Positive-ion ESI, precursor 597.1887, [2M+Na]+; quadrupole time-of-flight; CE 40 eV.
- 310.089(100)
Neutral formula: C11H12F3N5O. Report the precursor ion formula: C22H24F6N10NaO2+.
